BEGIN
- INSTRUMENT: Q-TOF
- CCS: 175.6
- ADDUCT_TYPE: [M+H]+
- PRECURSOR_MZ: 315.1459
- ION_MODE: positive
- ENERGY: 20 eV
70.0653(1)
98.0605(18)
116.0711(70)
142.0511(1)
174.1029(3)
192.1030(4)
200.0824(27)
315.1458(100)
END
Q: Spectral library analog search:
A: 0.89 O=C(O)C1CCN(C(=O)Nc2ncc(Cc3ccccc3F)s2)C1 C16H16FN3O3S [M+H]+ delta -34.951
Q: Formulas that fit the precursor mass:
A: C13H19FN4O4 (-1.3 ppm), C16H18N4O3 (+2.3 ppm), C14H23N2O4P (-2.9 ppm), C11H24F2N4S2 (-7.7 ppm); 41 CHNOPSFCl formulas within 10 ppm
Q: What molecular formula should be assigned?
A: C16H18N4O3
Q: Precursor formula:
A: C16H19N4O3+
Q: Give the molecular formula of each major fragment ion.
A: 200.0824 C11H10N3O+, 116.0711 C5H10NO2+, 98.0605 C5H8NO+
Q: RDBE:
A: 10
Q: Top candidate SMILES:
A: Cn1cc(-c2ccccc2)c(NC(=O)N2CCC(C(=O)O)C2)n1
